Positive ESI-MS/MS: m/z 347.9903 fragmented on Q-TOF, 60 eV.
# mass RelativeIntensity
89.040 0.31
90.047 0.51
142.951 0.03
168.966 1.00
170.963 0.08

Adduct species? [M+H]+
Formula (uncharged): C12H14BrNO4S
Major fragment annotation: 168.966 C7H6Br+; 90.047 C7H6+; 89.040 C7H5+
SMILES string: c1cc(Br)cc(S(=O)(=O)N2CCCC2C(=O)O)c1C
